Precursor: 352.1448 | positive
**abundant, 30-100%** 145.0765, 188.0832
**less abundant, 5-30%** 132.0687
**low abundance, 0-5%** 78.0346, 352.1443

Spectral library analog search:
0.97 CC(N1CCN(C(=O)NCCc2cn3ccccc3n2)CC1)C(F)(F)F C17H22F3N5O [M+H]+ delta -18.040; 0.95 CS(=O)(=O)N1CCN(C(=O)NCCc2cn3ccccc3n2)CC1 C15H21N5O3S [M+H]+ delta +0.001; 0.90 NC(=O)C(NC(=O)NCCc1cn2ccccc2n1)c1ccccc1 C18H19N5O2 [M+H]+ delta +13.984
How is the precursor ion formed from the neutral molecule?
[M+H]+
Give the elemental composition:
C15H21N5O3S
Degrees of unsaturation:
8
Annotation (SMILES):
CS(=O)(=O)NC1CCN(C(=O)NCCc2cn3ccccc3n2)C1
MS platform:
Bruker timsTOF Pro 2
CE:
20/40/60 eV combined
Collision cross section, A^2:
174.6
